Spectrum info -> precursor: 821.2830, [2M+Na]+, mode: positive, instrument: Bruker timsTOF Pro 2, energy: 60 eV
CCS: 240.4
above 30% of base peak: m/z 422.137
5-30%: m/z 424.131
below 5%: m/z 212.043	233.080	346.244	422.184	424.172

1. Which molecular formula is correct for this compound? C20H22ClN5O2
2. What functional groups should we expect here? amide, aniline nitrogen, benzene ring, pyrazole, pyrimidine, aryl chloride
3. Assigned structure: Cc1[nH]c2ccnn2c(=O)c1CC(=O)N1CCCN(c2ccccc2Cl)CC1
4. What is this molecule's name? 6-{2-[4-(2-chlorophenyl)-1,4-diazepan-1-yl]-2-oxoethyl}-5-methyl-4H,7H-pyrazolo[1,5-a]pyrimidin-7-one
